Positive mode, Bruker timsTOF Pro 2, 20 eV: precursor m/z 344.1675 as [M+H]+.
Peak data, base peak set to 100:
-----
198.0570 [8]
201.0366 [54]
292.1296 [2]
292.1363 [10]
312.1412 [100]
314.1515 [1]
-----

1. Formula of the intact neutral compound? C17H23F2NO4
2. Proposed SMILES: COc1ccc(C(=O)NCC2(OC)CCCCC2)c(OC(F)F)c1
